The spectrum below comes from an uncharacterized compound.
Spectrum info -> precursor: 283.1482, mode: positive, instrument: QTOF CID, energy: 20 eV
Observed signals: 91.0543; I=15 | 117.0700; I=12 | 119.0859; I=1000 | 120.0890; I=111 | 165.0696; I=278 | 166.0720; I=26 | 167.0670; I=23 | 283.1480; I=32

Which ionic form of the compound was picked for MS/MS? [M+H]+. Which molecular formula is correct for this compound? C14H22N2O2S. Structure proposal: Cc1cccc(C(C)N2CCN(S(C)(=O)=O)CC2)c1.
